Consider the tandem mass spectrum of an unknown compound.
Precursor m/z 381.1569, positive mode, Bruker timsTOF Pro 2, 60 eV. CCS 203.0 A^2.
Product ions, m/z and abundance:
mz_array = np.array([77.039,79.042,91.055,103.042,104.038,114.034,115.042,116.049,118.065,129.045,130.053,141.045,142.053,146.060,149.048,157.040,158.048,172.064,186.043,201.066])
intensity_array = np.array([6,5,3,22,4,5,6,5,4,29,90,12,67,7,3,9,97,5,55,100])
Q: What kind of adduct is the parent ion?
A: [M+H]+
Q: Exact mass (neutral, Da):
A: 380.1485
Q: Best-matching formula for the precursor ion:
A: C20H21N4O4+
Q: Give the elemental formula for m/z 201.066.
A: C11H9N2O2+
Q: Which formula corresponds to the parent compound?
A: C20H20N4O4
Q: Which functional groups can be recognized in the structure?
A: amide; methoxy; carbamate; benzene ring; pyrazole
Q: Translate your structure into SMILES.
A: COC(=O)N(C)c1ccc(NC(=O)c2ccn(-c3cccc(OC)c3)n2)cc1
